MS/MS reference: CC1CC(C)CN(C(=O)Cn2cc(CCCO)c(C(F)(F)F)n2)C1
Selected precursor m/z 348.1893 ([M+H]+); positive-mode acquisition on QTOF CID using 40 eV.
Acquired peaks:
<mz>83.0865 97.1019 112.1128 114.1287 119.0613 126.1286 140.1079 141.0269 141.0470 147.0558 154.1234 161.0325 163.0486 171.0734 189.0642 191.0799 207.0748 288.1722 302.1483 330.1793</mz>
<intensity>0.06 0.04 1.00 0.13 0.04 0.77 0.09 0.05 0.06 0.05 0.09 0.06 0.49 0.05 0.36 0.05 0.28 0.12 0.11 0.09</intensity>
